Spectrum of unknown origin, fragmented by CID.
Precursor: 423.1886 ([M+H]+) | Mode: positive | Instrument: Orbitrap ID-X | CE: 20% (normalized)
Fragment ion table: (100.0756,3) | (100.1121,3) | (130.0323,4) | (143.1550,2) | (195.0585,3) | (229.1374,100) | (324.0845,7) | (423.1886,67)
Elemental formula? C20H30N4O2S2
Output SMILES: Cc1sc2nc(CSC(C)C(=O)NCCN3CCCC(C)C3)[nH]c(=O)c2c1C
